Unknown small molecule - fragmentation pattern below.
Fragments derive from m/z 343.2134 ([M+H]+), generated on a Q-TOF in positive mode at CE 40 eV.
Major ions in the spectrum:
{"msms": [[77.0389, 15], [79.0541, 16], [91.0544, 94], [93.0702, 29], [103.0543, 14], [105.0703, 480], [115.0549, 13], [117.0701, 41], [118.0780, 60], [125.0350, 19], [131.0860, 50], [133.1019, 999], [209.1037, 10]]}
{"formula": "C19H26N4O2", "smiles": "Cc1n[nH]c(C(=O)N2CCN(Cc3ccc(C(C)C)cc3)CC2)c1O", "name": "3-methyl-5-(4-{[4-(propan-2-yl)phenyl]methyl}piperazine-1-carbonyl)-1H-pyrazol-4-ol"}
